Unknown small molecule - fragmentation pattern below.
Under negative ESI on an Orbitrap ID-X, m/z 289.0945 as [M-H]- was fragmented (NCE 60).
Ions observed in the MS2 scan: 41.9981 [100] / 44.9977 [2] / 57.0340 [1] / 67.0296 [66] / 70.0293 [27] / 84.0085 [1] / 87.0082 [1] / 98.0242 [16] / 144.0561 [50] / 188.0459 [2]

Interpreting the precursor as [M-H]- gives M = 289.0945 + 1.0073, i.e. 290.1018 Da.
Q: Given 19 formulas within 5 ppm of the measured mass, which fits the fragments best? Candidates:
C13H14N4O4 +0.9 ppm, 100%
C11H16F2N4OS +1.7 ppm, 92%
C10H15FN4O5 -3.0 ppm, 81%
No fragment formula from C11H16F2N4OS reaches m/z 44.9977, yet C13H14N4O4 explains it as CHO2-.
The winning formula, C13H14N4O4, shows a +0.9 ppm deviation and RDBE 9.
Peak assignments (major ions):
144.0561 C8H6N3-, loss of C5H7NO4
98.0242 C4H4NO2-, loss of C9H9N3O2
70.0293 C3H4NO-, loss of C10H9N3O3
67.0296 C3H3N2-, loss of C10H10N2O4
41.9981 CNO-, loss of C12H13N3O3; cyanate
The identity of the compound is CC(O)(CNC(=O)c1ccc(-n2ccnc2)nc1)C(=O)O, formula C13H14N4O4.
